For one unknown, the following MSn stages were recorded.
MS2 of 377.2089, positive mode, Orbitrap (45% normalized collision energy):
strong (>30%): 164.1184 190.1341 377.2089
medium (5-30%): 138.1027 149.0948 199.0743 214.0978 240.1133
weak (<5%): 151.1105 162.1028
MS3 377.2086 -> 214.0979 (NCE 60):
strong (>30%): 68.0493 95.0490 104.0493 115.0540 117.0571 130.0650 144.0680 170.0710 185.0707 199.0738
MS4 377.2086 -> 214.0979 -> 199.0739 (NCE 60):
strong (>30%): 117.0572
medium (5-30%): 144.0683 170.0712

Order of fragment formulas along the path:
C21H25N6O+ -(C9H13N3)-> C12H12N3O+ -(CH3)-> C11H9N3O+
adduct: [M+H]+
formula: C21H24N6O
smiles: CC(C)c1nccc(N2CCN(c3cc(=O)[nH]nc3-c3ccccc3)CC2)n1
